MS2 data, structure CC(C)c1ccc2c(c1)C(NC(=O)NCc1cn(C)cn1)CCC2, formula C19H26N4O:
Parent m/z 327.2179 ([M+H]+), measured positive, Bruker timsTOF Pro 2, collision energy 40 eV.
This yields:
* 173.1331,"18"
* 131.0861,"43"
* 117.0702,"2"
* 112.0877,"6"
* 95.0610,"100"
* 91.0546,"2"
CCS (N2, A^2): 185.9
